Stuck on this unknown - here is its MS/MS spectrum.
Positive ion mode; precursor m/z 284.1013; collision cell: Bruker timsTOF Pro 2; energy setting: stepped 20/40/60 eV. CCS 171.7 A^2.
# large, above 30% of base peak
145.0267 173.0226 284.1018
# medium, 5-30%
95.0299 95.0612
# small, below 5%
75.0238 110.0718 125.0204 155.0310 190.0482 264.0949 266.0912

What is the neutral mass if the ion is [M+H]+? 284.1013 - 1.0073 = 283.0940 Da.
Taking C13H12F3N3O from the 31 candidates at 10 ppm (+2.7 ppm error, RDBE 8).
Subformula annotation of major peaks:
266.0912 C13H11F3N3+, loss of water (H2O)
264.0949 C13H12F2N3O+, loss of hydrogen fluoride (FH)
173.0226 C8H4F3O+, loss of C5H9N3
145.0267 C7H4F3+, loss of C6H9N3O
Observed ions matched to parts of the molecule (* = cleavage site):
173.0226 *C(=O)c1cccc(C(F)(F)F)c1
145.0267 *c1cccc(C(F)(F)F)c1
So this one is N-(3,5-dimethyl-1H-pyrazol-4-yl)-3-(trifluoromethyl)benzamide, C13H12F3N3O, with SMILES Cc1n[nH]c(C)c1NC(=O)c1cccc(C(F)(F)F)c1.
